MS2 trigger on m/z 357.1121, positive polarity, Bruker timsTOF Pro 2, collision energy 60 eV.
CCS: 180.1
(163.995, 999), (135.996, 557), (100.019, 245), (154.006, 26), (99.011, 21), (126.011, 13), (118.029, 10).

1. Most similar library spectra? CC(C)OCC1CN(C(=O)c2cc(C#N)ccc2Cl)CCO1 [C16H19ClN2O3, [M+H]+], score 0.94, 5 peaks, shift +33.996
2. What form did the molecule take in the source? [M+H]+
3. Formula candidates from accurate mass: C18H17ClN4O2 (+2.3 ppm), C20H17FO5 (-3.3 ppm), C11H19F2N4O5P (-3.6 ppm), C12H17F4N4O2P (+6.5 ppm), C15H17FN2O7 (+8.0 ppm); 111 CHNOPSFCl formulas within 10 ppm
4. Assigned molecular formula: C18H17ClN4O2
5. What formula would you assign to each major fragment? 135.996 C7H3ClN+, 100.019 C7H2N+
6. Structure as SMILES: Cc1noc(C23CCCC2CN(C(=O)c2cc(C#N)ccc2Cl)C3)n1
